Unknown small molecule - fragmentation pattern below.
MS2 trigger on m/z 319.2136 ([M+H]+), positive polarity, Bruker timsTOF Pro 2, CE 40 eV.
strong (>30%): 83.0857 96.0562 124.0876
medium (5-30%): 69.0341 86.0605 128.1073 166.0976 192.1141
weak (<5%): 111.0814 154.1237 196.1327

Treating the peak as [M+H]+ leaves a neutral of 319.2136 - 1.0073 = 318.2063 Da.
Accurate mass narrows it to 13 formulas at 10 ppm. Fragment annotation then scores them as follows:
C10H26N10S +0.2 ppm, 95%
C17H26N4O2 +2.3 ppm, 100%
C15H31N2O3P -2.8 ppm, 100%
C16H31ClN2O2 -3.4 ppm, 99%
Coverage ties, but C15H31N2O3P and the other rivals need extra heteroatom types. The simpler C17H26N4O2 is right (+2.3 ppm; RDBE 7).
Fragment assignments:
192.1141 C10H14N3O+, loss of C7H13NO
166.0976 C8H12N3O+, loss of C9H15NO
128.1073 C7H14NO+, loss of C10H13N3O
124.0876 C6H10N3+, loss of C11H17NO2
111.0814 C7H11O+, loss of C10H16N4O
96.0562 C4H6N3+, loss of C13H21NO2
86.0605 C4H8NO+, loss of C13H19N3O
83.0857 C6H11+, loss of C11H16N4O2
69.0341 C4H5O+, loss of C13H22N4O
Substructure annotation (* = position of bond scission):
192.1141 *C(C)CC(=O)N1CCCn2nccc21
166.0976 *CC(=O)N1CCCn2nccc21
128.1073 *NC(=O)C1CCCCC1
124.0876 *N1CCCn2nccc21
The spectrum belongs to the C17H26N4O2 compound CC(CC(=O)N1CCCn2nccc21)NC(=O)C1CCCCC1.
Isomers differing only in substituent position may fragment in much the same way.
